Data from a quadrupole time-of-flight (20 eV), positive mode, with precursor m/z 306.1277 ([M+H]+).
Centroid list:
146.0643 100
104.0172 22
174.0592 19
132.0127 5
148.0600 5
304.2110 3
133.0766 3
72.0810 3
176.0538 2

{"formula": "C15H19N3O2S", "groups": "amide; thioether; benzene ring", "smiles": "CC(C)NC(=O)CSCc1nc(-c2ccccc2C)no1"}
